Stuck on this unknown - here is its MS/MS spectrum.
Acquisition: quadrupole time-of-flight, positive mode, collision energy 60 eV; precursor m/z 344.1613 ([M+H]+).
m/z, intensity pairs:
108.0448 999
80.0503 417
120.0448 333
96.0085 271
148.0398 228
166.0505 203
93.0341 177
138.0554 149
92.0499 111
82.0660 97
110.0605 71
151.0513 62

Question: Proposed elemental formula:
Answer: C18H21N3O4
Question: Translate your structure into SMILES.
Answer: O=C(NCc1ccc(OCC2CC2)nc1)c1ncoc1C1CCCO1
